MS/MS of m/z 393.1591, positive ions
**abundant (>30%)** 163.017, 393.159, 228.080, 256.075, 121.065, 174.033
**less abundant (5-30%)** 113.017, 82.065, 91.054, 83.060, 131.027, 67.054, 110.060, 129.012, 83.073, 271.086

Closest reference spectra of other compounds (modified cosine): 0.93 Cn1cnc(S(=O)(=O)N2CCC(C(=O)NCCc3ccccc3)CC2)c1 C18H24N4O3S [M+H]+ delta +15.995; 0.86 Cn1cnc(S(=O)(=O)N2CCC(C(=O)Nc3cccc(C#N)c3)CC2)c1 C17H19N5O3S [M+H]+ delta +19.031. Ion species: [M+H]+. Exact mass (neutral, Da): 392.1518. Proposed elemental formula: C18H24N4O4S. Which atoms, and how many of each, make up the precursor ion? C18H25N4O4S+. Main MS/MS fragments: 256.075 C10H14N3O3S+; 228.080 C9H14N3O2S+; 174.033 C5H8N3O2S+; 121.065 C8H9O+; 82.065 C5H8N+. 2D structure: COc1cccc(CNC(=O)C2CCN(S(=O)(=O)c3cn(C)cn3)CC2)c1. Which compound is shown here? N-[(3-METHOXYPHENYL)METHYL]-1-[(1-METHYL-1H-IMIDAZOL-4-YL)SULFONYL]PIPERIDINE-4-CARBOXAMIDE. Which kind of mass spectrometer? Orbitrap ID-X. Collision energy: NCE 20/30/60 merged.
